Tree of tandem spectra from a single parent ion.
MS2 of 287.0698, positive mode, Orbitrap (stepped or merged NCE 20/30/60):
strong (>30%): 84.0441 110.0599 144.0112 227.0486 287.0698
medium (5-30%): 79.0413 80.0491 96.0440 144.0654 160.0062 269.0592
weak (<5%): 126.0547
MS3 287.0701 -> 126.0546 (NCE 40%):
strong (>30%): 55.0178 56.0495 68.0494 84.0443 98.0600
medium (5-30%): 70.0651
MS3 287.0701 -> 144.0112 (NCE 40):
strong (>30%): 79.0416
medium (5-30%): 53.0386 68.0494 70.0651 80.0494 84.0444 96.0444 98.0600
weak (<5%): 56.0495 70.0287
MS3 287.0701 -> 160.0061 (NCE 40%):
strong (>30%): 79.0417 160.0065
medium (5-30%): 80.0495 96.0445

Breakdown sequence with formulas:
C11H15N2O5S+ -(C5H7NO3S)-> C6H8NO2+
C11H15N2O5S+ -(C6H9NO3)-> C5H6NO2S+
C11H15N2O5S+ -(C6H9NO2)-> C5H6NO3S+
adduct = [M+H]+
formula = C11H14N2O5S
smiles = O=C(O)CC1CN(S(=O)(=O)c2cccnc2)CCO1
